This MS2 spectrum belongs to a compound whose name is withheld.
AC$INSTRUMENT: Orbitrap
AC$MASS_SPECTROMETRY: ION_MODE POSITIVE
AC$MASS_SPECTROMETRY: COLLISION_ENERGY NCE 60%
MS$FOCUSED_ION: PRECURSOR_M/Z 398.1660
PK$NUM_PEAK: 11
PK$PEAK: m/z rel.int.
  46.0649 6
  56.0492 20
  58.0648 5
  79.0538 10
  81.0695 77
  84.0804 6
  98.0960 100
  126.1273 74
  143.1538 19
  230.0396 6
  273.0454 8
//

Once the [M+H]+ adduct is accounted for, M = 398.1660 - 1.0073 = 397.1587 Da.
Searched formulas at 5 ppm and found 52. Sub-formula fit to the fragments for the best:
C15H18F3N9O +0.2 ppm, 100%
C17H21F6N3O -0.4 ppm, 100%
C11H24ClN9O5 -0.4 ppm, 100%
C16H23N5O7 -2.6 ppm, 100%
In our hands C17H21F6N3O and C16H23N5O7 covered the product ions equally; we went with C17H21F6N3O (-0.4 ppm, RDBE 6).
How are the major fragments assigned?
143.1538 C8H19N2+, loss of C9H3F6NO
126.1273 C8H16N+, loss of C9H6F6N2O
98.0960 C6H12N+, loss of C11H10F6N2O
81.0695 C6H9+, loss of C11H13F6N3O
56.0492 C3H6N+, loss of C14H16F6N2O
Cleavage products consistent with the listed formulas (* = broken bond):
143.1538 *NC1CCCCC1N(C)C
126.1273 *C1CCCCC1N(C)C
81.0695 *C1CCCCC1*
56.0492 *C(*)N(C)C
In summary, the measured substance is CN(C)C1CCCCC1NC(=O)Nc1cc(C(F)(F)F)cc(C(F)(F)F)c1, of composition C17H21F6N3O.
